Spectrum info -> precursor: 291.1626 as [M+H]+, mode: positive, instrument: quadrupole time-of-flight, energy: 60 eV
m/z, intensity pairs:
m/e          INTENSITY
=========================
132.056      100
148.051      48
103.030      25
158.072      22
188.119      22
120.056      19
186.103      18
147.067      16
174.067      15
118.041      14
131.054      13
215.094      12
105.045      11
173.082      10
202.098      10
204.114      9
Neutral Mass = 290.1543
Precursor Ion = C15H20FN4O+
Fragments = 215.094 C11H11N4O+, 174.067 C9H8N3O+, 173.082 C9H9N4+, 158.072 C9H8N3+, 148.051 C7H6N3O+, 120.056 C6H6N3+, 118.041 C6H4N3+, 103.030 C6H3N2+
Formula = C15H19FN4O
Groups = aniline nitrogen; pyridine; piperidine
Name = 5-[5-(2-fluoropropan-2-yl)-1,2,4-oxadiazol-3-yl]-2-(piperidin-1-yl)pyridine
Smiles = CC(C)(F)c1nc(-c2ccc(N3CCCCC3)nc2)no1
